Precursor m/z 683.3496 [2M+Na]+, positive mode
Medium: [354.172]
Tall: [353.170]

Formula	C16H22N6O2
Fragments	353.170 C16H22N6NaO2+
Instrument	Bruker timsTOF Pro 2
Collision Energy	20/40/60 eV combined
Ccs	253.2
